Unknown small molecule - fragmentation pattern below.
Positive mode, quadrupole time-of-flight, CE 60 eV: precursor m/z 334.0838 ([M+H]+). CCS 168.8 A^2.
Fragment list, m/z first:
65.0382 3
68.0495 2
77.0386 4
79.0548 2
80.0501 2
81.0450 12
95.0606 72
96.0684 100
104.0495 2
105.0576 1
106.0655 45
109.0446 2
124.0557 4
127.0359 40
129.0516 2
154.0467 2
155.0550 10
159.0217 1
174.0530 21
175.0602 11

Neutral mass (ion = [M+H]+): 334.0838 - 1.0073 = 333.0765 Da.
Elemental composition C13H14F3N3O2S (+1.9 ppm, RDBE 7), picked from 81 formulas within 10 ppm.
Product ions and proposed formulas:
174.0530 C8H7F3N+, loss of C5H8N2O2S
127.0359 C7H5F2+, loss of C6H10FN3O2S
106.0655 C7H8N+, loss of C6H7F3N2O2S
96.0684 C5H8N2+, loss of C8H7F3NO2S
95.0606 C5H7N2+, loss of C8H8F3NO2S
The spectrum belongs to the C13H14F3N3O2S compound Cc1ccc(C(F)(F)F)cc1NS(=O)(=O)c1c(C)n[nH]c1C.
